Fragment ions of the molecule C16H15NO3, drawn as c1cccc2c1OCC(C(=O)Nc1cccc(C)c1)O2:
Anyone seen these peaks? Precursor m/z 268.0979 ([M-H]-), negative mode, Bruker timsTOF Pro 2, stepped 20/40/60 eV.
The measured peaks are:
149.024 76 C8H5O3-
135.044 6 C8H7O2-
121.030 100 C7H5O2-
109.030 95 C6H5O2-
108.021 32 C6H4O2-
93.034 95 C6H5O-
91.020 4 C6H3O-
